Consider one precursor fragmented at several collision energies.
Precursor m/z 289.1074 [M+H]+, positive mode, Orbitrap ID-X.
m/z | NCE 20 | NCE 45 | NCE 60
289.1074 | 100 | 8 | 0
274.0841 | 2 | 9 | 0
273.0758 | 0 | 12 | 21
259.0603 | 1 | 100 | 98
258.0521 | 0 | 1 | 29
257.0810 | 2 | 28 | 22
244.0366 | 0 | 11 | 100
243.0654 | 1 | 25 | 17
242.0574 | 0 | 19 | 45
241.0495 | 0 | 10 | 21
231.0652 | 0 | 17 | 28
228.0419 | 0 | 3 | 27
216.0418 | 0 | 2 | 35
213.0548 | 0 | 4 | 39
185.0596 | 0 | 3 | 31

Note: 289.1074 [C16H17O5+] is the top peak at low CE, replaced by 244.0366 [C13H8O5+] once the energy is high.
1. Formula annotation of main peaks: 273.0758 C15H13O5+; 259.0603 C14H11O5+; 258.0521 C14H10O5+; 257.0810 C15H13O4+; 244.0366 C13H8O5+; 243.0654 C14H11O4+; 242.0574 C14H10O4+; 241.0495 C14H9O4+
2. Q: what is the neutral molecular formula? C16H16O5
3. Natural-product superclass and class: Shikimates and Phenylpropanoids / Coumarins
4. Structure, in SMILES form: C1=Cc2c(c(OC)c3oc(=O)ccc3c2OC)OC1(C)C
5. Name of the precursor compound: Racemosin
